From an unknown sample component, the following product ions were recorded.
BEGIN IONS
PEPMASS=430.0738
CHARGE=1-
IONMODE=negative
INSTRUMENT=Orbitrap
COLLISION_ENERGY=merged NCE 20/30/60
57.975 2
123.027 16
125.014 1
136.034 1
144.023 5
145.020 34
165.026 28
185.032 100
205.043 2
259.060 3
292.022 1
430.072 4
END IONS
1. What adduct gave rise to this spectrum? [M-H]-
2. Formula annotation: C17H11F6N5O2
3. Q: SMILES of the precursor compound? O=C(NCc1ccc(OC(F)(F)F)cc1)c1nnn(-c2ccc(C(F)(F)F)cc2)n1
